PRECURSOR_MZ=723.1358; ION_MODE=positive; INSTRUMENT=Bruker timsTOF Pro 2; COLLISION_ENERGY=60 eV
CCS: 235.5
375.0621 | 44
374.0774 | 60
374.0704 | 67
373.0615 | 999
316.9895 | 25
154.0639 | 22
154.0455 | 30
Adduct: [2M+Na]+
Formula: C16H15FN2O4S
Precursor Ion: C32H30F2N4NaO8S2+
Name: 4-{2-[2-(3-fluorophenyl)-1,3-thiazol-4-yl]acetyl}morpholine-2-carboxylic acid
Smiles: O=C(O)C1CN(C(=O)Cc2csc(-c3cccc(F)c3)n2)CCO1
